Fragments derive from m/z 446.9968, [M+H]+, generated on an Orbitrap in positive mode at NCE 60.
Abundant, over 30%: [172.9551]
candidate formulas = C20H12Cl2N2O4S (+0.1 ppm), C11H14ClF3O11S (-0.5 ppm), C10H10Cl2F2N8O4S (+1.0 ppm), C21H13Cl2O5P (+3.9 ppm), C12H16Cl2F4N2O3S2 (-4.5 ppm); 184 CHNOPSFCl formulas within 5 ppm
formula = C20H12Cl2N2O4S
groups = ester, aniline nitrogen, sulfonamide, benzene ring, aryl chloride
smiles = O=C(Oc1cccc(NC2=NS(=O)(=O)c3ccccc32)c1)c1ccc(Cl)cc1Cl
